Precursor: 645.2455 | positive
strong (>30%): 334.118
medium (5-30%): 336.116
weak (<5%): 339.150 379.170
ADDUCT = [2M+Na]+
NEUTRAL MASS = 311.1288
FORMULA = C16H22ClNO3
FRAGMENTS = 334.118 C16H22ClNNaO3+
INSTRUMENT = Bruker timsTOF Pro 2
COLLISION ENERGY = 40 eV
CCS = 256.6
